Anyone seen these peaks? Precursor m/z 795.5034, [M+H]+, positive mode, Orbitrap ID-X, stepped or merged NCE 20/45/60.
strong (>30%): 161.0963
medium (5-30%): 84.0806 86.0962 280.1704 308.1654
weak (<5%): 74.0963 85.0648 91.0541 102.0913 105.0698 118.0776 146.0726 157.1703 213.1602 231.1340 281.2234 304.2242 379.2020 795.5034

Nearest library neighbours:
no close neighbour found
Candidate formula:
C43H66N6O8
Assign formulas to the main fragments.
308.1654 C20H22NO2+, 280.1704 C19H22NO+, 161.0963 C11H13O+, 86.0962 C5H12N+, 84.0806 C5H10N+
Substructures:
ester, amide, alcohol, methoxy, tertiary amine, benzene ring
Can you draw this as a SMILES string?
O(C)C(=O)C(CO)NC(=O)C(CCCCN(CC)CC)NC(=O)C(CC(C)C)NC(=O)C(C)NC(=O)C(Cc1ccccc1)NC(=O)c1ccc(C(C)(C)C)cc1
